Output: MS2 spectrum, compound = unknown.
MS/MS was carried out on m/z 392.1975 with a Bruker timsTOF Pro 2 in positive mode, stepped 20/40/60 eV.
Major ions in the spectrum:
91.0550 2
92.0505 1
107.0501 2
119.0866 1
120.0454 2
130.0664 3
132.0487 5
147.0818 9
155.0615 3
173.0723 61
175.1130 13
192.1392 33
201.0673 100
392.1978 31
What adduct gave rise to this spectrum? [M+H]+. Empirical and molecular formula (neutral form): C23H25N3O3. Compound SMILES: CCOc1ccc(C2CCCN2C(=O)CCc2nc3ccccc3c(=O)[nH]2)cc1.
